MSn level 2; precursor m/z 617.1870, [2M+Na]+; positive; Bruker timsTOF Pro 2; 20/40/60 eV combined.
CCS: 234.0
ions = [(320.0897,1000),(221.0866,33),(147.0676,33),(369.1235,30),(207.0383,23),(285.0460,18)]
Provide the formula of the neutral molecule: C17H15NO4. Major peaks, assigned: 320.0897 C17H15NNaO4+. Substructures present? amide; benzene ring; furan. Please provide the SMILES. c1ccc(C(C)NC(=O)c2cc(=O)c3cc(C)ccc3o2)o1.
